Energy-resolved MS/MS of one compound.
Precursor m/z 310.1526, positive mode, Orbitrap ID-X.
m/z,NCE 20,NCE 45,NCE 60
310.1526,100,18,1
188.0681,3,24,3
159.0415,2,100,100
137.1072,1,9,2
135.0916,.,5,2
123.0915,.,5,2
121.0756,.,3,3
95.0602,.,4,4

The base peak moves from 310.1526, C16H19F3N3+, at the lowest energy to 159.0415, C8H6F3+, at the highest.
Adduct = [M+H]+
Fragments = 188.0681 C9H9F3N+; 159.0415 C8H6F3+
Formula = C16H18F3N3
Smiles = N1(Cc2ccc(C(F)(F)F)cc2)CC(Cn2cc(C)cn2)C1
Name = 4-methyl-1-[(1-{[4-(trifluoromethyl)phenyl]methyl}azetidin-3-yl)methyl]-1H-pyrazole
